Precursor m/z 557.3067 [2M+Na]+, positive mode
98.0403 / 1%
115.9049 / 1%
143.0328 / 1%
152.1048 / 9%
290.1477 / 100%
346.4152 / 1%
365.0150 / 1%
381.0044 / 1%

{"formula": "C13H21N3O3", "fragments": "290.1477 C13H21N3NaO3+; 152.1048 C7H15NNaO+", "groups": "methoxy; urea; piperidine", "smiles": "COCC1CCCCN1C(=O)NCc1cnc(C)o1", "instrument": "Bruker timsTOF Pro 2", "collision_energy": "40 eV", "ccs": "223.4"}
